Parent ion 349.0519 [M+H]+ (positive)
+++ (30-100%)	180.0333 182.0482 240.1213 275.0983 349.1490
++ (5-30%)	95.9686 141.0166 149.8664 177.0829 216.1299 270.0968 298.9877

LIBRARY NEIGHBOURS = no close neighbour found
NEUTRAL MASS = 348.0444
CANDIDATE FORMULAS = C14H15Cl2FN2O3 (+0.7 ppm), C17H14Cl2N2O2 (+4.0 ppm), C8H13ClF3N6O2P (-9.2 ppm); 134 CHNOPSFCl formulas within 10 ppm
FORMULA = C14H15Cl2FN2O3
FRAGMENTS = 270.0968 C13H16ClFN2O+
SMILES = COCC1(C(N)=O)CCCN1C(=O)c1cc(F)c(Cl)cc1Cl
NAME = 1-(2,4-dichloro-5-fluorobenzoyl)-2-(methoxymethyl)pyrrolidine-2-carboxamide
INSTRUMENT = Bruker timsTOF Pro 2
COLLISION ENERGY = 20/40/60 eV combined
CCS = 257.8
